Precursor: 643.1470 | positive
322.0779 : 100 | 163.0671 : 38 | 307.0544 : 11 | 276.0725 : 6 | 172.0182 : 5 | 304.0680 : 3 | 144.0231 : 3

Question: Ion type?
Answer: [2M+H]+
Question: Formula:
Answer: C13H12FN5O2S
Question: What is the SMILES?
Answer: c1(F)cc(-c2noc(Cn3cnnc3S(C)=O)n2)ccc1C
Question: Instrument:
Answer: Bruker timsTOF Pro 2
Question: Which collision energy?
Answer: stepped 20/40/60 eV
Question: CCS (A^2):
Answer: 234.0
